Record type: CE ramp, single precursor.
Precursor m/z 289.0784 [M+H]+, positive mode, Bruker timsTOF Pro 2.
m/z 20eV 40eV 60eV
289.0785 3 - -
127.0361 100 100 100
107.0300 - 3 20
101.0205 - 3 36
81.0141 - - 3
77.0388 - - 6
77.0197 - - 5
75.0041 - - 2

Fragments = 127.0361 C7H5F2+
Formula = C15H10F2N2O2
Smiles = Fc1ccc(COc2ccccc2-c2nnco2)cc1F
